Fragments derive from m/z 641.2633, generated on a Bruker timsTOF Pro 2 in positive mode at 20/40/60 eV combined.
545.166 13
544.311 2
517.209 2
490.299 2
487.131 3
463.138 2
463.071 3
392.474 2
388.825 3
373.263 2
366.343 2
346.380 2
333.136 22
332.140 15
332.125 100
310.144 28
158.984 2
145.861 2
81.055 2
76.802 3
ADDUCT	[2M+Na]+
NEUTRAL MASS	309.1365
FORMULA	C19H19NO3
SMILES	O=C(O)c1ccc(C(=O)N2CCCC(c3ccccc3)C2)cc1
